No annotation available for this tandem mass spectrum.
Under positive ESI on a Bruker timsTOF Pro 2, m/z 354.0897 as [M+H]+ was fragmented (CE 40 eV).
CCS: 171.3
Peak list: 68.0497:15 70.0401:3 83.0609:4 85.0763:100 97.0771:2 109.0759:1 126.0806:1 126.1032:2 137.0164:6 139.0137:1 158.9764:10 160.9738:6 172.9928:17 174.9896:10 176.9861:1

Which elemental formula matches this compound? C15H17Cl2N5O. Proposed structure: C(Cc1ccc(Cl)c(Cl)c1)C(=O)N1CC(N)C(n2ccnn2)C1.
